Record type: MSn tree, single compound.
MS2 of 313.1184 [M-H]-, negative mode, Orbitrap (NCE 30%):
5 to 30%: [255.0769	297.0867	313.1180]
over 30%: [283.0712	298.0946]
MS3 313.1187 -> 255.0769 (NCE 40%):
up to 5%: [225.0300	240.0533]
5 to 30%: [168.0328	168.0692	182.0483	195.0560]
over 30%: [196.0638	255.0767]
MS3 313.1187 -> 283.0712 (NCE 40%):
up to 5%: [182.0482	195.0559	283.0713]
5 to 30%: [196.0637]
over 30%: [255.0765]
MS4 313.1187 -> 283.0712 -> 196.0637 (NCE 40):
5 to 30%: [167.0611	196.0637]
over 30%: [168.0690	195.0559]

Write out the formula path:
C17H17N2O4- -(C3H6O)-> C14H11N2O3-
C17H17N2O4- -(C2H6)-> C15H11N2O4- -(C3H3O3)-> C12H8N2O-
Formula	C17H18N2O4
Smiles	COc1cc2[nH]c3cnc(C(=O)OC)c(CC)c3c2cc1OC
Name	DMCM
